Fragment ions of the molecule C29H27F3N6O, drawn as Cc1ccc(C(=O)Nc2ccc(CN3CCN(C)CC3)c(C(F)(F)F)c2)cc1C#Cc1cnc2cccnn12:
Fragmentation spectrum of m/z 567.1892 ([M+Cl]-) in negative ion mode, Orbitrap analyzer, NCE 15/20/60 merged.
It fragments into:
**intense, >30%** 231.079,432.119,531.211 [C29H26F3N6O-]
**moderate, 5-30%** 200.031,263.068
